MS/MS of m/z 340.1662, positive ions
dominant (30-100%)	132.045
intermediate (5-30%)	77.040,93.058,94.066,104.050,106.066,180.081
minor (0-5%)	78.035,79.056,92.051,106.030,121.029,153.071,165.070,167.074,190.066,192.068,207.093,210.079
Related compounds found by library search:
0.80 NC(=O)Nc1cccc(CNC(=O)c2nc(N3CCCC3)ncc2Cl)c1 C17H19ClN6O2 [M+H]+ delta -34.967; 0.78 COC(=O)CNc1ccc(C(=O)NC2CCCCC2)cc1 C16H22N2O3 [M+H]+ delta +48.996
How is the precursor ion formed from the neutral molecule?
[M+H]+
What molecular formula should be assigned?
C19H21N3O3
Structurally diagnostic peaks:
77.040 = phenyl
Deduced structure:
O=C(Nc1ccccc1)Nc1cccc(CNC(=O)C2CCOC2)c1
Instrument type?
Bruker timsTOF Pro 2
Which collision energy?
60 eV
Collision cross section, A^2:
180.5
